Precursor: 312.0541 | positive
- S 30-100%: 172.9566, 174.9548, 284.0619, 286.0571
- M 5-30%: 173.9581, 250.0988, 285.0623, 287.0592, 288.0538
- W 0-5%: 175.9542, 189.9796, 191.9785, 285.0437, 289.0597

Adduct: [M+H-CH3OH]+
Formula: C16H19Cl2NO3
Precursor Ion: C15H16Cl2NO2+
Smiles: COC(=O)C1(NC(=O)c2cc(Cl)ccc2Cl)CCCCCC1
Instrument: Bruker timsTOF Pro 2
Collision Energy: 20 eV
